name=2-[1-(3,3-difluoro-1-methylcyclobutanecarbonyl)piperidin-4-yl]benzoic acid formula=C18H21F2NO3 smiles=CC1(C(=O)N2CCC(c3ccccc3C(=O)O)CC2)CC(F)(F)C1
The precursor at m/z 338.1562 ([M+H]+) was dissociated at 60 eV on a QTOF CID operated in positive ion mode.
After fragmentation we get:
77.0205 999
85.0455 489
91.0549 176
115.0546 259
117.0703 229
127.0547 141
128.0624 700
143.0856 162
Collision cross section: 177.6
